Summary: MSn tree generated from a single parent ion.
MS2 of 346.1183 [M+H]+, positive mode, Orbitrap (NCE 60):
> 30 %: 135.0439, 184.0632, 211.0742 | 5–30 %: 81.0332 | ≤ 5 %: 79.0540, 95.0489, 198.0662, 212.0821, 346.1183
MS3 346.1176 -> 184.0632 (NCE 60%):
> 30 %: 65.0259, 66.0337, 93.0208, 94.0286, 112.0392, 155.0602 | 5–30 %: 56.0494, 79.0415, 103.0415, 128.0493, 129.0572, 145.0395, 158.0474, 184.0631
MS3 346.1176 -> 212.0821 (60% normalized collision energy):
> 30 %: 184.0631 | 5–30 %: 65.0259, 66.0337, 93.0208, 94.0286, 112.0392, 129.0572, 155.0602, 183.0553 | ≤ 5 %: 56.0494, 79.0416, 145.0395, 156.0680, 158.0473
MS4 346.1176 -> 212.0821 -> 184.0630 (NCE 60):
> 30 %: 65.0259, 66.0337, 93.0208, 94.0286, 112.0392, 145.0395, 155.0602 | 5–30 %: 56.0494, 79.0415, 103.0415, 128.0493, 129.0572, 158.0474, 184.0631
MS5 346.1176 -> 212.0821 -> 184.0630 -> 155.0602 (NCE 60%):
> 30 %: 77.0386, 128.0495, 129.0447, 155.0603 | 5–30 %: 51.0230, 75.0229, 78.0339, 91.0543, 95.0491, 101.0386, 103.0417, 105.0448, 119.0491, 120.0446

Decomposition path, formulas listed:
C20H16N3O3+ -(C8H6O2)-> C12H10N3O+ -(CH2N)-> C11H8N2O+ -(CHO)-> C10H7N2+
- Based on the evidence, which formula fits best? C20H15N3O3
- Candidate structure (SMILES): c1cnc2nc(-c3ccc(NCc4ccc5c(c4)OCO5)cc3)oc2c1
